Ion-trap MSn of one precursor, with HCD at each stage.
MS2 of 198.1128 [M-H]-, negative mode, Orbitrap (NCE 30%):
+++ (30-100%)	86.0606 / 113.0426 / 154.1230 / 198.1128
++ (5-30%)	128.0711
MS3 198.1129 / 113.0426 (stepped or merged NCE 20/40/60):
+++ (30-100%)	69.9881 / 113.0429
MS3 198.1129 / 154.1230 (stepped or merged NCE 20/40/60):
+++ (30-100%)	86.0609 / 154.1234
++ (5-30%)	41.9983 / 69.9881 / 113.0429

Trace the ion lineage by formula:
C10H16NO3-, minus CO2 gives C9H16NO-
{"formula": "C10H17NO3", "smiles": "CC(C)C(=O)N1CCC(C(=O)O)CC1"}
